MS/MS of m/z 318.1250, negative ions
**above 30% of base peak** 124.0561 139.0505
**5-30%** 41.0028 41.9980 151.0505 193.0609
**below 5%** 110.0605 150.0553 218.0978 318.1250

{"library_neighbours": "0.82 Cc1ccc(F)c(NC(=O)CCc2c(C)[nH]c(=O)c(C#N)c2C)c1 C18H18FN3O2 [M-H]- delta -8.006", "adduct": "[M-H]-", "formula": "C16H18FN3O3", "smiles": "Cc1ccc(NC(=O)CCc2c(C)[nH]c(=O)n(C)c2=O)cc1F", "instrument": "Orbitrap ID-X", "collision_energy": "NCE 45"}
